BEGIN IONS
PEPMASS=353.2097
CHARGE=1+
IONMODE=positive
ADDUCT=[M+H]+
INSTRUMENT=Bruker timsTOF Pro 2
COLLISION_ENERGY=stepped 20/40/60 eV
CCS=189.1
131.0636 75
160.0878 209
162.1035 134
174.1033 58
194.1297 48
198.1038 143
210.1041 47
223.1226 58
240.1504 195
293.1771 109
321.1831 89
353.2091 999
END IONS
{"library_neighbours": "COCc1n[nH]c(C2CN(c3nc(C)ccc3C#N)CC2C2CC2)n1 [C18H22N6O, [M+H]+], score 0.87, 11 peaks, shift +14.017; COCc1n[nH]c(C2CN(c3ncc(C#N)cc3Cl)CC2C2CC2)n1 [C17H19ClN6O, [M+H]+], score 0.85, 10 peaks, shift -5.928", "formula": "C19H24N6O", "fragments": "240.1504 C15H18N3+, 198.1038 C12H12N3+, 160.0878 C9H10N3+", "smiles": "COCc1n[nH]c(C2CN(c3nc(C)cc(C)c3C#N)CC2C2CC2)n1"}
